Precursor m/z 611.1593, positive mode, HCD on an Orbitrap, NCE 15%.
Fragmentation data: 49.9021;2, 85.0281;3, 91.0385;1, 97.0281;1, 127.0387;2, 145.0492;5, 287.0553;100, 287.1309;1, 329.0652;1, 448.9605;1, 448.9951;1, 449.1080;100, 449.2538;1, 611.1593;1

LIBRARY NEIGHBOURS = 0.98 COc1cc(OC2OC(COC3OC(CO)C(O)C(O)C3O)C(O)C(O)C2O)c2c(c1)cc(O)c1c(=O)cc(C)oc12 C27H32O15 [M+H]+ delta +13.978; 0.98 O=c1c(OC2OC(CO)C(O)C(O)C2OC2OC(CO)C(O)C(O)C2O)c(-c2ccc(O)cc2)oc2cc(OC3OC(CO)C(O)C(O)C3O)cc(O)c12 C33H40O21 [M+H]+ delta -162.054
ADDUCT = [M+H]+
FORMULA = C27H30O16
PRECURSOR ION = C27H31O16+
NAME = Kaempferol 3,7-diglucoside
SMILES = O=c1c(OC2OC(CO)C(O)C(O)C2O)c(-c2ccc(O)cc2)oc2cc(OC3OC(CO)C(O)C(O)C3O)cc(O)c12
